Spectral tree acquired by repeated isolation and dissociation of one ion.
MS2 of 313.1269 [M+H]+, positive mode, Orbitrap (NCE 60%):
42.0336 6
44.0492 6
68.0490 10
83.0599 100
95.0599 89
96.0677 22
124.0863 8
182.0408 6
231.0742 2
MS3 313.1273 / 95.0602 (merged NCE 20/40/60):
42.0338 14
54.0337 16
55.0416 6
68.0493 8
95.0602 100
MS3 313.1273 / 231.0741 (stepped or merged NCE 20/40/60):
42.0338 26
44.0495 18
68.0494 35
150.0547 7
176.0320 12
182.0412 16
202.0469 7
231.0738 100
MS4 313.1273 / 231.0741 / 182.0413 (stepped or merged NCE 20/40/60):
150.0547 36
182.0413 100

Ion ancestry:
C14H16F3N4O+, minus C9H9F3N2O gives C5H7N2+
C14H16F3N4O+, minus C4H6N2 gives C10H10F3N2O+, minus CH4FN gives C9H6F2NO+
So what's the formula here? C14H15F3N4O. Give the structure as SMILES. Cn1cncc1CN1CC(Oc2ccnc(C(F)(F)F)c2)C1.
